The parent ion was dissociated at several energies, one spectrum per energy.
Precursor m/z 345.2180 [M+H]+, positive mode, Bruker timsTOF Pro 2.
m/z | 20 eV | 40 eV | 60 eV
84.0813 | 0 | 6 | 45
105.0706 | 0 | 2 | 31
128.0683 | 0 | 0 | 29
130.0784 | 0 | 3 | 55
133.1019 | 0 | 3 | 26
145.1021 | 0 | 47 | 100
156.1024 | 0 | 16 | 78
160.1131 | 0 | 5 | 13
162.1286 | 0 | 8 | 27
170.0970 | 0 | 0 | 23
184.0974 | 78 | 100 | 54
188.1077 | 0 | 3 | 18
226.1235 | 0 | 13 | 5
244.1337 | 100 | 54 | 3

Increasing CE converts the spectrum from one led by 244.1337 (C15H18NO2+) to one led by 145.1021 (C11H13+).
formula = C20H28N2O3
name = 1-(5,7-dimethyl-1,2,3,4-tetrahydroisoquinolin-2-yl)-4-(4-hydroxypiperidin-1-yl)butane-1,4-dione
smiles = Cc1cc(C)c2c(c1)CN(C(=O)CCC(=O)N1CCC(O)CC1)CC2
